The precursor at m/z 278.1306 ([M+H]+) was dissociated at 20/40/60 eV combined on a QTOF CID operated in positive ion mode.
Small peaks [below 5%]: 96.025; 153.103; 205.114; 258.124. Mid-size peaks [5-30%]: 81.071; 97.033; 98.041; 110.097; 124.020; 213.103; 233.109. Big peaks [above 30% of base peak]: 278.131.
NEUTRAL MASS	277.1227
CANDIDATE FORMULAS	C16H20ClNO (-0.1 ppm), C14H16FN3O2 (+2.4 ppm), C11H20ClF4N (+4.6 ppm), C9H16F5N3O (+7.1 ppm), C11H20FN3O2S (-9.8 ppm); 18 CHNOPSFCl formulas within 10 ppm
FORMULA	C14H16FN3O2
PRECURSOR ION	C14H17FN3O2+
FRAGMENTS	233.109 C13H14FN2O+; 124.020 C6H3FNO+; 110.097 C7H12N+; 98.041 C5H5FN+; 97.033 C5H4FN+
SMILES	C12CCCC1C(C(N)=O)N(C(=O)c1ccncc1F)C2
